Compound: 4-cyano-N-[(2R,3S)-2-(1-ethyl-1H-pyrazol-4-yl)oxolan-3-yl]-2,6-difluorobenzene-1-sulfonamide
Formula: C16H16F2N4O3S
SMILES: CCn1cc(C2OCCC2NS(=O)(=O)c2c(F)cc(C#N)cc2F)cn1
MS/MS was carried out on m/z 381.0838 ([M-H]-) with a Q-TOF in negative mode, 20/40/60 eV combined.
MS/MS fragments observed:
abundant (30-100%): 118.0102 [C7HFN-]	138.0163 [C7H2F2N-]	381.0843 [C16H15F2N4O3S-] | less abundant (5-30%): 98.0040 [C7N-]	173.0519	297.1158	317.1225 | low abundance (0-5%): 120.0254 [C7H3FN-]	133.0205	341.0724 [C16H13N4O3S-]	361.0784 [C16H14FN4O3S-]
